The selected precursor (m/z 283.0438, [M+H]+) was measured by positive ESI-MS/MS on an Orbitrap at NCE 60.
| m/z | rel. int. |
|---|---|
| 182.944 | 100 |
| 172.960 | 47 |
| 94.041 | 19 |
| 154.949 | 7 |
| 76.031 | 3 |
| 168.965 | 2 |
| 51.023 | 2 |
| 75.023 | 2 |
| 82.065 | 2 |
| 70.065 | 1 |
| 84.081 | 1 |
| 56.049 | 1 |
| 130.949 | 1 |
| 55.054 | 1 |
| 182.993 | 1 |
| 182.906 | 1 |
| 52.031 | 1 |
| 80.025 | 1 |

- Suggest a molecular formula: C12H15BrN2O
- Which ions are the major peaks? 182.944 C7H4BrO+, 154.949 C6H4Br+, 94.041 C6H6O+
- Which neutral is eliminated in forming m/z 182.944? C5H12N2
- Unsaturation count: 6
- SMILES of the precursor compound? NCC1CCN(C(=O)c2ccc(Br)cc2)C1
